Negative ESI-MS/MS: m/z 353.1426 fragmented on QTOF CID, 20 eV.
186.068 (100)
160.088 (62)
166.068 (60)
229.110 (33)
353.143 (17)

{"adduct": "[M-H]-", "formula": "C19H19FN4O2", "precursor_ion": "C19H18FN4O2-", "fragments": "229.110 C12H13N4O-, 186.068 C10H8N3O-, 166.068 C9H9FNO-, 160.088 C9H10N3-", "smiles": "Cc1cccc2[nH]c(CNC(=O)N3CCOc4cc(F)ccc4C3)nc12"}
